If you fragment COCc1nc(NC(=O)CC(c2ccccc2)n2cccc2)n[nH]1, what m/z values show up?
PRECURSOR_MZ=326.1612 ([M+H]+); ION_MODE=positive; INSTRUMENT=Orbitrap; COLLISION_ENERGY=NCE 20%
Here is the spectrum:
97.0509 3 C3H5N4+
115.0615 3 C3H7N4O+
129.0771 21 C4H9N4O+
131.0491 19 C9H7O+
141.0407 10 C4H5N4O2+
155.0564 100 C5H7N4O2+
156.0807 54 C11H10N+
171.0879 3 C6H11N4O2+
198.0915 8 C13H12NO+
227.0931 35 C12H11N4O+
259.1193 10 C13H15N4O2+
308.1511 30 C17H18N5O+
